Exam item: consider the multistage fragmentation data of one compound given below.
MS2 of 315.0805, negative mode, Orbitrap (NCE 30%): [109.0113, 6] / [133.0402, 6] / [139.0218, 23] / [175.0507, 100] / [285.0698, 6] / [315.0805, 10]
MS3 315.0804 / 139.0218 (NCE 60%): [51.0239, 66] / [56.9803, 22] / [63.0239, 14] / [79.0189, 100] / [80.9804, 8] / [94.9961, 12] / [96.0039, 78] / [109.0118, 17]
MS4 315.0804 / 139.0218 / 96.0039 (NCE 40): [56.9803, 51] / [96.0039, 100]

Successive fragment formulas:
C16H15N2O3S-, minus C9H8N2O2 gives C7H7OS-, minus C2H3O gives C5H4S-
{"adduct": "[M-H]-", "formula": "C16H16N2O3S", "smiles": "c1c(NC(C)=O)cccc1NC(=O)c1cc2c(s1)CCOC2", "name": "N-(3-acetamidophenyl)-4H,6H,7H-thieno[3,2-c]pyran-2-carboxamide"}
